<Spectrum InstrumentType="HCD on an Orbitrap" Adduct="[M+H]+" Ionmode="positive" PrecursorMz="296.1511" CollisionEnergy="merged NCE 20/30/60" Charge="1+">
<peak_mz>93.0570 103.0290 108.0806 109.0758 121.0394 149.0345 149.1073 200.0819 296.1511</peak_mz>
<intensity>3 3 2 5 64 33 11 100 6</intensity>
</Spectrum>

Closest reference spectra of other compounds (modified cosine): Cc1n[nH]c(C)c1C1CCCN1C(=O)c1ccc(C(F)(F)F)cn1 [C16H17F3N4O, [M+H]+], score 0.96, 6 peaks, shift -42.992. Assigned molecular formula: C16H17N5O. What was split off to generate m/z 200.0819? C5H8N2. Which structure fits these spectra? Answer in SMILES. c1(C2CCCN2C(=O)c2ccc(C#N)cn2)c(C)n[nH]c1C.
